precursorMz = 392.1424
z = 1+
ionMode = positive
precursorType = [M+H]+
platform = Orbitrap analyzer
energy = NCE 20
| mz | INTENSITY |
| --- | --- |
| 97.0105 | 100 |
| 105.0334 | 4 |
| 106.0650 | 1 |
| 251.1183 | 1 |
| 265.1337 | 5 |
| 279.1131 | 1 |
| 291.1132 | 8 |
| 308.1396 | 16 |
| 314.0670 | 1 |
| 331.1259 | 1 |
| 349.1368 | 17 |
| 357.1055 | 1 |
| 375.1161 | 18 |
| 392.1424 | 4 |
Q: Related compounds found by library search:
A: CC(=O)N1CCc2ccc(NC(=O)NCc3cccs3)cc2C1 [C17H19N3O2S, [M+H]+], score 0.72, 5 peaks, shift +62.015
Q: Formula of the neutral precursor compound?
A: C22H21N3O2S
Q: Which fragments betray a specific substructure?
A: 105.0334 = benzoyl
Q: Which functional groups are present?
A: amide, urea, benzene ring, thiophene
Q: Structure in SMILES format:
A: c12ccc(NC(=O)NCc3cccs3)cc1N(C(=O)c1ccccc1)CCC2
